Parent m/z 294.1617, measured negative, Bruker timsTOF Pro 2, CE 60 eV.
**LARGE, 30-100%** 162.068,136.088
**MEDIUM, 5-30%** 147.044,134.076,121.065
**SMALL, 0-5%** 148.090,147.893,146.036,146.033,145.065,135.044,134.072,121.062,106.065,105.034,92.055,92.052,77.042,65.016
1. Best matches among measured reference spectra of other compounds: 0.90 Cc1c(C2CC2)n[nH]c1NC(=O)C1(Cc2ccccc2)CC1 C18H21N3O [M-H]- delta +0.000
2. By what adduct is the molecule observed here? [M-H-H2O]-
3. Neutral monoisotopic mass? 313.1790
4. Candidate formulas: C11H23N9S (-0.5 ppm), C18H23N3O2 (+1.6 ppm), C13H24ClN7 (+4.4 ppm), C13H23F4N3O (+5.8 ppm); 26 CHNOPSFCl formulas within 10 ppm
5. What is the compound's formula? C18H23N3O2
6. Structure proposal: CC(CC(=O)NC1CCc2nccn2C1)c1ccccc1OC
7. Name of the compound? N-{5H,6H,7H,8H-imidazo[1,2-a]pyridin-6-yl}-3-(2-methoxyphenyl)butanamide
